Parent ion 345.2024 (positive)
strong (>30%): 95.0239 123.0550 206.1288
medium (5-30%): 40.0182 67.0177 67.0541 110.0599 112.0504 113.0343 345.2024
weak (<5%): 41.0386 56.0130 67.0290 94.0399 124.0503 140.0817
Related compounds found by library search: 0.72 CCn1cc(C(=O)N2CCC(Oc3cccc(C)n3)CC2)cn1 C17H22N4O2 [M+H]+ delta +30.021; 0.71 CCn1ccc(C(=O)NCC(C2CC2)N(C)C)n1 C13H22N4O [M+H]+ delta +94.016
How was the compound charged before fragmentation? [M+H]+
Calculate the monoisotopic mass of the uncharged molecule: 344.1961
Possible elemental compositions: C17H32N2OS2 (-1.4 ppm), C14H30F2N2O3S (+1.8 ppm), C17H24N6O2 (-2.8 ppm), C11H29ClN6O4 (+3.6 ppm), C17H26F6 (+3.6 ppm); 19 CHNOPSFCl formulas within 5 ppm
Which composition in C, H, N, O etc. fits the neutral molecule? C17H24N6O2
Assign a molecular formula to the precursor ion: C17H25N6O2+
What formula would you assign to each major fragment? 206.1288 C11H16N3O+, 123.0550 C6H7N2O+, 110.0599 C6H8NO+, 95.0239 C4H3N2O+, 67.0541 C5H7+
Substructure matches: amide, piperidine, pyrazole
Best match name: 3-ETHOXY-N-[1-(1-ETHYL-1H-PYRAZOLE-5-CARBONYL)PIPERIDIN-4-YL]PYRAZIN-2-AMINE
Which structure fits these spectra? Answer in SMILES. CCOc1nccnc1NC1CCN(C(=O)c2ccnn2CC)CC1
Instrument: Orbitrap ID-X, MSn scans merged into one pseudo-MS2
Which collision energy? merged NCE 20/30/40/60
